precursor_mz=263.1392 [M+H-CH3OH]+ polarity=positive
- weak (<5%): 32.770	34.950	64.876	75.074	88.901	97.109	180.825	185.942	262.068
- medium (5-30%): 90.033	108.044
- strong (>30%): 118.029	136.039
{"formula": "C15H22N2O4", "smiles": "COC(CNC(=O)c1ccc(C(=O)O)c(C)n1)C(C)(C)C", "instrument": "Bruker timsTOF Pro 2", "collision_energy": "40 eV", "ccs": "162.6"}
